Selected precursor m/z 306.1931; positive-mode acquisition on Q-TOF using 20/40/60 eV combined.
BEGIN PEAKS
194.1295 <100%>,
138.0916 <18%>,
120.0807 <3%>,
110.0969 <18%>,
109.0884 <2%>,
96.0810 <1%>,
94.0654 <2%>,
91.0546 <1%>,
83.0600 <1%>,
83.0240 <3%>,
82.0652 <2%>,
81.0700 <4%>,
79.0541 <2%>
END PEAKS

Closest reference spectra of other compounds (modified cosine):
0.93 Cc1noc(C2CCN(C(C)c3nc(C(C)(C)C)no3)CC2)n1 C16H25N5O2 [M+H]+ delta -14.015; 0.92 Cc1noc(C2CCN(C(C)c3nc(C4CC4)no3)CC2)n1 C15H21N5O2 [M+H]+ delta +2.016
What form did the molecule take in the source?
[M+H]+
How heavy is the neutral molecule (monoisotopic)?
305.1852
Formula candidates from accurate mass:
C15H23N5O2 (+2.1 ppm), C13H28N3O3P (-3.3 ppm), C12H27N5O2S (-8.9 ppm); 10 CHNOPSFCl formulas within 10 ppm
State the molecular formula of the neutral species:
C15H23N5O2
Annotated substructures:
tertiary amine, piperidine
Canonical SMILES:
Cc1noc(C2CCN(C(C)c3nc(C(C)C)no3)CC2)n1
